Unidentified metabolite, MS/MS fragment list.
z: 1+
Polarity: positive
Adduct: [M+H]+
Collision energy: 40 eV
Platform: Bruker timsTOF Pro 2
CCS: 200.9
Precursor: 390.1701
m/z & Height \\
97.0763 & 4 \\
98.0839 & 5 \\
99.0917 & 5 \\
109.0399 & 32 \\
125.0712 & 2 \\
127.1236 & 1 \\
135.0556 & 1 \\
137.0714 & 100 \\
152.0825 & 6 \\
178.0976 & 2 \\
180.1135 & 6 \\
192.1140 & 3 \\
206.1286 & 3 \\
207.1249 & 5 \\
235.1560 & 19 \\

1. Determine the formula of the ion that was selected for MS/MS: C19H25ClN5O2+
2. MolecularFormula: C19H24ClN5O2
3. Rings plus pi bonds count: 10
4. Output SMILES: CCn1nc(C)cc1C(=O)N1CCN(CC(=O)Nc2ccccc2Cl)CC1
